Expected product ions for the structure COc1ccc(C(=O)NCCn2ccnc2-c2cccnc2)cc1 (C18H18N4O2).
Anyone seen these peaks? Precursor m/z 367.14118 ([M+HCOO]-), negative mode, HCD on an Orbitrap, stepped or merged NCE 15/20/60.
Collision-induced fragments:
'44.99770': 0.44
'144.05610': 1.00 C8H6N3-
'321.13564': 0.81 C18H17N4O2-
